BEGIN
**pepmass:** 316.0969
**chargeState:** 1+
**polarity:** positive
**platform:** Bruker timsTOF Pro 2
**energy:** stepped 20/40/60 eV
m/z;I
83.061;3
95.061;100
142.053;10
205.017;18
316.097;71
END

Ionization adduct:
[M+H]+
Q: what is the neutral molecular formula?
C15H14ClN5O
Best-matching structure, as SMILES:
Cn1ccnc1CNC(=O)c1ccn(-c2ccc(Cl)cc2)n1
